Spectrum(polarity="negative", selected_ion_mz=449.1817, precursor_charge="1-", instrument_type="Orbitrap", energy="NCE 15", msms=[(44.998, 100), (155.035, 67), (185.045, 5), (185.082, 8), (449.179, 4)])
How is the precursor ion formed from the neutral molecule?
[M+HCOO]-
Which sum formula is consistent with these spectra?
C22H28O7
SMILES:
C1CCC(C)(C)C2C(OC(=O)C=CC=CC(=O)OC)C=C3COC(=O)C3(O)C12C
